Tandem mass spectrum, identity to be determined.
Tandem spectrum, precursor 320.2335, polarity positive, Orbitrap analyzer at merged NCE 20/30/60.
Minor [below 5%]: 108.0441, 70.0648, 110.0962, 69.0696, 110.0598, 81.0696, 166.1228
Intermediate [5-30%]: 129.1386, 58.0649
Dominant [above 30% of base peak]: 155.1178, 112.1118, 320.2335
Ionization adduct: [M+H]+. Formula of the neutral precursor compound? C18H29N3O2. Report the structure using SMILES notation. CCCCOc1ccc(NC(=O)NCC2CCN(C)CC2)cc1.
